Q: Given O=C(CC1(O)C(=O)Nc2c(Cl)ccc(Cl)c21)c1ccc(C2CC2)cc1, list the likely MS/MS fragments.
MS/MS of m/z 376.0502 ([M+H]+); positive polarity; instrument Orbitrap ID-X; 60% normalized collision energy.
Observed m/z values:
91.054 26 C7H7+
115.054 63 C9H7+
116.062 4 C9H8+
117.070 3 C9H9+
135.080 17 C9H11O+
145.065 100 C10H9O+
